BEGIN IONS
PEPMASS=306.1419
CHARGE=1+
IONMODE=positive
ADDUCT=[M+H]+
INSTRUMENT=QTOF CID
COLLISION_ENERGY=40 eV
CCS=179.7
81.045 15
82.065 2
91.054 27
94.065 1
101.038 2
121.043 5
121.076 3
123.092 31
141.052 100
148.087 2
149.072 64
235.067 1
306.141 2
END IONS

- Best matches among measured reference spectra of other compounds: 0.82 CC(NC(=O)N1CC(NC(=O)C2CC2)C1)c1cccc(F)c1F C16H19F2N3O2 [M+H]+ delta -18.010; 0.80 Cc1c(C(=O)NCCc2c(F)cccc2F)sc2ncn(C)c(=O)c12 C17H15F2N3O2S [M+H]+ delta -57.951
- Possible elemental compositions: C18H21ClFN (-0.1 ppm), C16H17F2N3O (+2.1 ppm), C14H22F2NO2P (-3.3 ppm), C9H14F3N9 (+7.2 ppm); 26 CHNOPSFCl formulas within 10 ppm
- Empirical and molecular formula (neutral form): C16H17F2N3O
- Product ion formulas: 149.072 C8H9N2O+; 141.052 C8H7F2+; 123.092 C7H11N2+; 91.054 C7H7+; 81.045 C4H5N2+
- Which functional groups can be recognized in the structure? amide; benzene ring; pyrazole
- Propose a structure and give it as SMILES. O=C(NCc1ccc(C(F)F)cc1)c1cnn2c1CCCC2
